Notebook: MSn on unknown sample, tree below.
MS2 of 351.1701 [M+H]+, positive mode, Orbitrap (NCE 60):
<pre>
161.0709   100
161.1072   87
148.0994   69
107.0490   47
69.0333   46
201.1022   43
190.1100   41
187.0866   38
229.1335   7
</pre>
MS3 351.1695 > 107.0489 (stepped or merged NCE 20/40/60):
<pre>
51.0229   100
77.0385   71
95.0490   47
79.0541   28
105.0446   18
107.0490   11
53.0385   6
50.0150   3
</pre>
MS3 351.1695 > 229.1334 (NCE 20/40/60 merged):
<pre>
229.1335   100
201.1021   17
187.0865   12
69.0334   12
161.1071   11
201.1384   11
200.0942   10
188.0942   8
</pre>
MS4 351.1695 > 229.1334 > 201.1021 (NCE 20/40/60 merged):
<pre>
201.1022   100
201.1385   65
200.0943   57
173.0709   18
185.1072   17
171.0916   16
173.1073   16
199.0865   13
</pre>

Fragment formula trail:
C21H23N2O3+ -(C14H16N2O2)-> C7H7O+
C21H23N2O3+ -(C7H6O2)-> C14H17N2O+ -(C2H4)-> C12H13N2O+
Suggest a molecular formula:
C21H22N2O3
SMILES:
c1(NC(=O)COc2ccccc2)ccc2c(c1)N(C(=O)C1CC1)CCC2
